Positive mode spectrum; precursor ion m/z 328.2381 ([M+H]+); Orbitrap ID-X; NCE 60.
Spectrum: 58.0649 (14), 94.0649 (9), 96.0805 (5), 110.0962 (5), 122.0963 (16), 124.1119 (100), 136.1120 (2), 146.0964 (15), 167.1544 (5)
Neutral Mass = 327.2311
Candidate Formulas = C10H27F2N9O (+0.5 ppm), C20H29N3O (-0.7 ppm), C13H26FN9 (+4.0 ppm); 6 CHNOPSFCl formulas within 5 ppm
Formula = C20H29N3O
Fragments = 167.1544 C10H19N2+; 146.0964 C10H12N+; 124.1119 C8H14N+; 122.0963 C8H12N+; 110.0962 C7H12N+; 96.0805 C6H10N+; 94.0649 C6H8N+; 58.0649 C3H8N+
Rdbe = 8
Smiles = CN1CCCC2(CCN(CC(=O)Nc3ccc4c(c3)CCC4)C2)C1
